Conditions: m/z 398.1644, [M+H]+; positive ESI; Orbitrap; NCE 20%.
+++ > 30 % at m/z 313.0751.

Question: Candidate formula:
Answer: C20H23N5O2S
Question: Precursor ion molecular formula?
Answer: C20H24N5O2S+
Question: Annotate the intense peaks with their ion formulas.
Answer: 313.0751 C15H13N4O2S+
Question: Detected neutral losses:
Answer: C5H11N (piperidine) to 313.0751
Question: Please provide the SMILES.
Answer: COc1ccccc1-n1ncc2c(C)nnc(SCC(=O)N3CCCCC3)c21
